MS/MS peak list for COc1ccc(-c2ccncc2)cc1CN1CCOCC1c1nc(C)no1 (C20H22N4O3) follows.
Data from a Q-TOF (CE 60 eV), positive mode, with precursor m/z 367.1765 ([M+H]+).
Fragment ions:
221.108, 0.10 "C15H13N2+"
198.092, 1.00 "C13H12NO+"
184.076, 0.14 "C12H10NO+"
170.097, 0.47 "C12H12N+"
169.089, 0.26 "C12H11N+"
168.081, 0.52 "C12H10N+"
167.073, 0.52 "C12H9N+"
CCS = 189.1
